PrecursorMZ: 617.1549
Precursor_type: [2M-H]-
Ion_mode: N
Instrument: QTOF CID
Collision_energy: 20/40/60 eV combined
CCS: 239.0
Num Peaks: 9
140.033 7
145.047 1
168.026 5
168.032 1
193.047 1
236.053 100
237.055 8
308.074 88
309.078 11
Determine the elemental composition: C15H13F2NO4
Peak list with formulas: 308.074 C15H12F2NO4-, 236.053 C12H8F2NO2-, 168.026 C11H3FN-
Functional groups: carboxylic acid; amide; benzene ring; furan; aryl fluoride
Compound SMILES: O=C(O)CCN(Cc1ccc(F)c(F)c1)C(=O)c1ccoc1
